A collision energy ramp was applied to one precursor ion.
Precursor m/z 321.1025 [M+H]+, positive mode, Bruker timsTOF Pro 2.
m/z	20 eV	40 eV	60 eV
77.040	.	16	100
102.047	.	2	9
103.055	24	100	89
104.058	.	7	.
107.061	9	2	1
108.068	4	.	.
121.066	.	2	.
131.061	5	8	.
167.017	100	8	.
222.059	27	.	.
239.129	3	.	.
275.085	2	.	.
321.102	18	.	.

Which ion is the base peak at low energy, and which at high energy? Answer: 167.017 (C8H7O2S+) and 77.040 (C6H5+), respectively.
Fragments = 222.059 C11H12NO2S+, 167.017 C8H7O2S+, 103.055 C8H7+, 77.040 C6H5+
Formula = C14H16N4O3S
Smiles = C1C(n2cc(CO)nn2)CN1S(=O)(=O)c1ccc(C=C)cc1
